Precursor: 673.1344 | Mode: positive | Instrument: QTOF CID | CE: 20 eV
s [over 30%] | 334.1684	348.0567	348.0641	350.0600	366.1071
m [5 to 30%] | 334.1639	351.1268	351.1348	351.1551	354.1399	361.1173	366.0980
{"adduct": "[2M+Na]+", "formula": "C16H12ClN5O"}
